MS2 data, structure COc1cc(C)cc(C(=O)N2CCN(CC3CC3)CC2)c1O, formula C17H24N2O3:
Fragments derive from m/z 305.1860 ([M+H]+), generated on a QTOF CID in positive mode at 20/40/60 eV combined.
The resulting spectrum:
77.0389 (55, C6H5+), 79.0546 (55, C6H7+), 91.0545 (58, C7H7+), 94.0417 (71, C6H6O+), 107.0496 (71, C7H7O+), 122.0366 (168, C7H6O2+), 141.1391 (369, C8H17N2+), 150.0315 (80, C8H6O3+), 165.0552 (999, C9H9O3+), 305.1864 (275, C17H25N2O3+)
CCS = 176.4
